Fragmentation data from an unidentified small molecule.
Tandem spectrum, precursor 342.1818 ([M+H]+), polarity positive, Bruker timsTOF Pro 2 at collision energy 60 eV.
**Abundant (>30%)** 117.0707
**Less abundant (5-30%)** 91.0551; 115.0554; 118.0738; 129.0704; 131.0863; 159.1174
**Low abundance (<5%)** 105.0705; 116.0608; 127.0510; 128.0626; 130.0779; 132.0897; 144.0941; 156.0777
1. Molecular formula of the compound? C19H23N3O3
2. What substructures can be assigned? amide; imide; urea; benzene ring; pyrrolidine
3. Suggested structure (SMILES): CC1(C)CCC(C(=O)N2CCC3(C2)NC(=O)NC3=O)c2ccccc21
